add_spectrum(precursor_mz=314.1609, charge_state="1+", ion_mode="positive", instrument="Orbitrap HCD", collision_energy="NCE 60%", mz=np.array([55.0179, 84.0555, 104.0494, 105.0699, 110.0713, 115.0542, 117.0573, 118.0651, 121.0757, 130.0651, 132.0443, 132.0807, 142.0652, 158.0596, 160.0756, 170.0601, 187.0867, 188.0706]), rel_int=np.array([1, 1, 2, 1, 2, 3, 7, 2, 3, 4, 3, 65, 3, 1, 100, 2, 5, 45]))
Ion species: [M+H]+. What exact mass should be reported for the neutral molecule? 313.1539. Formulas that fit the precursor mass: C16H19N5O2 (-0.8 ppm), C11H20ClN9 (+1.9 ppm), C13H20FN5O3 (-4.5 ppm); 13 CHNOPSFCl formulas within 5 ppm. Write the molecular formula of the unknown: C16H19N5O2. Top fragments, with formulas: 188.0706 C11H10NO2+; 187.0867 C11H11N2O+; 160.0756 C10H10NO+; 132.0807 C9H10N+; 117.0573 C8H7N+. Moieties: amide, lactam, benzene ring. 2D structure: CC(NC(=O)c1ccccc1N1CCCC1=O)c1nncn1C. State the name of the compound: N-[1-(4-methyl-4H-1,2,4-triazol-3-yl)ethyl]-2-(2-oxopyrrolidin-1-yl)benzamide.
